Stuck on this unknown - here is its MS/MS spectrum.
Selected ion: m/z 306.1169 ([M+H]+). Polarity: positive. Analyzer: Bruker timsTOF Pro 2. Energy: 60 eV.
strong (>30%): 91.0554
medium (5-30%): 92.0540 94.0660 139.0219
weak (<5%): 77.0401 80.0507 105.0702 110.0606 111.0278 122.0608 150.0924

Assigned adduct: [M+H]+. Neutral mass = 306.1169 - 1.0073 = 305.1096 Da.
38 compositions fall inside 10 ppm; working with C16H19NO3S (+3.5 ppm; RDBE 8).
Working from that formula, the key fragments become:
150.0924 C9H12NO+, loss of C7H8O2S
139.0219 C7H7OS+, loss of C9H13NO2
122.0608 C7H8NO+, loss of C9H12O2S
94.0660 C6H8N+, loss of C10H12O3S
91.0554 C7H7+, loss of C9H13NO3S
Assign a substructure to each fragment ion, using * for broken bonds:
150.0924 *CCCn1ccc(C)cc1=O
122.0608 *Cn1ccc(C)cc1=O
91.0554 *c1ccc(C)cc1
Top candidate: 4-methyl-1-[3-(4-methylbenzenesulfonyl)propyl]-1,2-dihydropyridin-2-one, C16H19NO3S, SMILES Cc1ccc(S(=O)(=O)CCCn2ccc(C)cc2=O)cc1
